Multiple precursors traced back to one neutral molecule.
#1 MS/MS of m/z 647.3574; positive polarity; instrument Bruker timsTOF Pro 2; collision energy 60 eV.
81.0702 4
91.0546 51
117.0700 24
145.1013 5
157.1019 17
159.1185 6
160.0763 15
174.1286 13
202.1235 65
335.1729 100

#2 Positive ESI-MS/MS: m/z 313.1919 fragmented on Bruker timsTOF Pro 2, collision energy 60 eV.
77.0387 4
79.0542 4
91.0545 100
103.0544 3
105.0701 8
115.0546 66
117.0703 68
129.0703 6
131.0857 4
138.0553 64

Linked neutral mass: 312.1841 from 647.3574 as [2M+Na]+, 312.1846 from 313.1919 as [M+H]+
- Anyone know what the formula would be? C19H24N2O2
- Which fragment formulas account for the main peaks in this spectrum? from the [M+H]+ precursor, 138.0553 C7H8NO2+; 117.0703 C9H9+; 115.0546 C9H7+; 105.0701 C8H9+; 91.0545 C7H7+
- Structure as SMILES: CC(C)c1cc(C(=O)N2CCC(c3ccccc3)CC2C)no1
